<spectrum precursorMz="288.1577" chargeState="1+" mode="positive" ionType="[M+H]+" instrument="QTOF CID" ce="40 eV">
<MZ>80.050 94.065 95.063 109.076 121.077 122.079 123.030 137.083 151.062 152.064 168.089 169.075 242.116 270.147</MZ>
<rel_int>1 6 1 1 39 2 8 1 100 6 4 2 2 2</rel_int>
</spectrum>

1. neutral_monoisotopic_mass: 287.1495
2. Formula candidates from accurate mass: C13H17N7O (+3.4 ppm), C13H25N3S2 (+5.0 ppm), C15H23F2NS (-5.2 ppm), C17H21NO3 (-6.0 ppm), C18H19F2N (+6.5 ppm); 20 CHNOPSFCl formulas within 10 ppm
3. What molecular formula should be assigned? C13H17N7O
4. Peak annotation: 168.089 C6H10N5O+; 151.062 C6H7N4O+; 123.030 C4H3N4O+; 121.077 C7H9N2+; 94.065 C6H8N+
5. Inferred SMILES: O=C(c1nc2n(n1)CCCN2)N1CCCc2n[nH]cc2C1
6. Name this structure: 5-{4H,5H,6H,7H-[1,2,4]triazolo[1,5-a]pyrimidine-2-carbonyl}-2H,4H,5H,6H,7H,8H-pyrazolo[4,3-c]azepine
